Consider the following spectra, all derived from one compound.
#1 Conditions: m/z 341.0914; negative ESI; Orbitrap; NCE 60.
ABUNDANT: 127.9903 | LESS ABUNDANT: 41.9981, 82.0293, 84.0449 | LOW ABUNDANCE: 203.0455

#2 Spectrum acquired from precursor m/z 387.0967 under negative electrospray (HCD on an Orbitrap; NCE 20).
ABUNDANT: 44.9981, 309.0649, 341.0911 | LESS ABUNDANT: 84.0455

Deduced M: 342.0987 from 341.0914 as [M-H]-; 342.0985 from 387.0967 as [M+HCOO]-.
1. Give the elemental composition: C15H19ClN2O5
2. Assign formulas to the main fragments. from the [M+HCOO]- precursor, 341.0911 C15H18ClN2O5-; 309.0649 C14H14ClN2O4-; 84.0455 C4H6NO-; 44.9981 CHO2-
3. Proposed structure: COC(=O)CCCNC(=O)c1cnc(OC2CCOC2)c(Cl)c1
